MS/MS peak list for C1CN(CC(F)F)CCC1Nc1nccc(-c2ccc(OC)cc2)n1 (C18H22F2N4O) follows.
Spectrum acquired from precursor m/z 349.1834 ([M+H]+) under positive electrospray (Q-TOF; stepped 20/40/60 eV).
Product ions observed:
# big peaks [over 30%]
148.0942; 349.1840
# mid-size peaks [5 to 30%]
120.0627; 94.0470; 92.0313; 202.0985
# small peaks [up to 5%]
159.0801; 146.0783; 214.0983; 187.0751
